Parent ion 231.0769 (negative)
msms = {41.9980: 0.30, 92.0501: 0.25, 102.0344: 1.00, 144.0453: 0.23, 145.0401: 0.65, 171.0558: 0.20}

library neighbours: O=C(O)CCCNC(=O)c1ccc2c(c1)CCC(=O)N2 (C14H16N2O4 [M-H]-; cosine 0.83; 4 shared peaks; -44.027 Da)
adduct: [M-H]-
formula: C12H12N2O3
precursor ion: C12H11N2O3-
fragments: 171.0558 C10H7N2O-, 145.0401 C8H5N2O-, 144.0453 C9H6NO-, 41.9980 CNO-
smiles: C(CC(=O)O)c1nc2ccccc2c(=O)n1C
name: 3-(3-methyl-4-oxo-3,4-dihydroquinazolin-2-yl)propanoic acid
instrument: Orbitrap ID-X
collision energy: NCE 60
